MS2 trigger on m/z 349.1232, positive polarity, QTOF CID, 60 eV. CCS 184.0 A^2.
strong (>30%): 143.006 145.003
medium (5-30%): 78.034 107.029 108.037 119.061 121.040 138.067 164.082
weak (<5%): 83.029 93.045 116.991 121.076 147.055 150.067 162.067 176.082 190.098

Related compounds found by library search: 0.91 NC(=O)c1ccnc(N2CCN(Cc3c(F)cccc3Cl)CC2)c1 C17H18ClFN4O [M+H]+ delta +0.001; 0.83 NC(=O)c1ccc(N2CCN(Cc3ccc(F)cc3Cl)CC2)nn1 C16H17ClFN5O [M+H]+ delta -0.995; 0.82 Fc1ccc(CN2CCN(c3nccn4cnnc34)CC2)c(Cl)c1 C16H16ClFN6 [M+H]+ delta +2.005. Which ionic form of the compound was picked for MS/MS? [M+H]+. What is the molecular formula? C17H18ClFN4O. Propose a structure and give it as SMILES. N1(c2cc(C(N)=O)ccn2)CCN(Cc2ccc(F)cc2Cl)CC1.
